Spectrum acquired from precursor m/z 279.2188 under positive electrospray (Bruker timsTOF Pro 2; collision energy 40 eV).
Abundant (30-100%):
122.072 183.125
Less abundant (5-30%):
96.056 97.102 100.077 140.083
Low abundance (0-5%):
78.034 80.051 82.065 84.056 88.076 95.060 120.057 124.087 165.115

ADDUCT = [M+H]+
NEUTRAL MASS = 278.2107
PRECURSOR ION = C15H27N4O+
FRAGMENTS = 183.125 C8H15N4O+; 122.072 C6H8N3+; 100.077 C5H10NO+; 97.102 C7H13+; 96.056 C4H6N3+
FORMULA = C15H26N4O
RDBE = 5
GROUPS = secondary amine
SMILES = n1cnn2c1CCC(NCCOC1CCCCC1C)C2
NAME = N-{2-[(2-methylcyclohexyl)oxy]ethyl}-5H,6H,7H,8H-[1,2,4]triazolo[1,5-a]pyridin-6-amine
